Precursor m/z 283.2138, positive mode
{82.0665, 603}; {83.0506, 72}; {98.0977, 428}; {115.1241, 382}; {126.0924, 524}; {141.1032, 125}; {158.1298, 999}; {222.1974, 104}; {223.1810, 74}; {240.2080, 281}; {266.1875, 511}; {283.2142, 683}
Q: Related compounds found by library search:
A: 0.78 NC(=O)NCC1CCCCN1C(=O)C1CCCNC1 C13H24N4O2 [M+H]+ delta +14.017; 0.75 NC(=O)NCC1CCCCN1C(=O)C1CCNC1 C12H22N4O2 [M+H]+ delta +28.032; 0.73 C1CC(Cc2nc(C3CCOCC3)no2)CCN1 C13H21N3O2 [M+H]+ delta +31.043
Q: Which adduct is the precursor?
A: [M+H]+
Q: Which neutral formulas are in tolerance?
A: C11H27FN4O3 (-0.7 ppm), C14H26N4O2 (+3.4 ppm), C9H27ClN8 (+6.4 ppm), C9H24F2N8 (-9.5 ppm)
Q: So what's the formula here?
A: C14H26N4O2
Q: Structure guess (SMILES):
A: NC(=O)NCC1CCCCN1C(=O)CC1CCNCC1
Q: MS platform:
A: Bruker timsTOF Pro 2
Q: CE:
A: 20/40/60 eV combined
Q: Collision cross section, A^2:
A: 163.6
